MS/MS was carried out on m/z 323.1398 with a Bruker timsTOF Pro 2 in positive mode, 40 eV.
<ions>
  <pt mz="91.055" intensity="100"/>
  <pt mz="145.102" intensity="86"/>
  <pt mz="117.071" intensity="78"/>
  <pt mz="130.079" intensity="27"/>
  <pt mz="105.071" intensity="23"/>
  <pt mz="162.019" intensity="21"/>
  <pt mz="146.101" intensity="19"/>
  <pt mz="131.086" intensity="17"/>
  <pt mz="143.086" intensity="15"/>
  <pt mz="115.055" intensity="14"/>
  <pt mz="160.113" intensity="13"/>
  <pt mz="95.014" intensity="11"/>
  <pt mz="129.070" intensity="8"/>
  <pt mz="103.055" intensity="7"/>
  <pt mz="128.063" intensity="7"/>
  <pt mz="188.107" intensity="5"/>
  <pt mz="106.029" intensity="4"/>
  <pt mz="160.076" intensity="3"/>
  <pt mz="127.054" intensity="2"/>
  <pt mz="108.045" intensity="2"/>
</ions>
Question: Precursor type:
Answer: [M+H]+
Question: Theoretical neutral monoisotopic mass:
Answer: 322.1317
Question: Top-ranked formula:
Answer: C19H18N2O3
Question: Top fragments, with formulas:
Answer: 162.019 C8H4NO3+; 145.102 C11H13+; 143.086 C11H11+; 131.086 C10H11+; 130.079 C10H10+; 117.071 C9H9+; 105.071 C8H9+; 91.055 C7H7+
Question: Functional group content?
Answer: amide; benzene ring; piperidine; furan
Question: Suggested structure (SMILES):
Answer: O=C(c1cc(-c2ccco2)on1)N1CCC(c2ccccc2)CC1
